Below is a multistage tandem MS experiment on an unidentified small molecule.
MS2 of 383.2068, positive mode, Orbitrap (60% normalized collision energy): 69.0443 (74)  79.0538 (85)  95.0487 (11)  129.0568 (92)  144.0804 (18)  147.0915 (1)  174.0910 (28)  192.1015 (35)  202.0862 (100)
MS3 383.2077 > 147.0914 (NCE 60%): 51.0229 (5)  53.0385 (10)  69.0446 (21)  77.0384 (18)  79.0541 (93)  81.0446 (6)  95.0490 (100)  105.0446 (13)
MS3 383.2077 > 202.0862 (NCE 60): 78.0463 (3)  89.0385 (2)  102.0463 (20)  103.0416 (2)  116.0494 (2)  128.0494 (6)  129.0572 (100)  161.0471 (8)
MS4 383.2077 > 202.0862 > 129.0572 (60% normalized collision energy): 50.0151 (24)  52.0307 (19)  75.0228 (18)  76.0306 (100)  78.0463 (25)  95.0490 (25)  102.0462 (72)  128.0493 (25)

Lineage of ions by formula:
C21H27N4O3+ -(C12H16N2O3)-> C9H11N2+
C21H27N4O3+ -(C9H15N3O)-> C12H12NO2+ -(C3H5O2)-> C9H7N+
{"adduct": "[M+H]+", "formula": "C21H26N4O3", "smiles": "COCCn1ccc2c(C(=O)NC3CC(Cn4cccn4)CC3O)cccc21"}
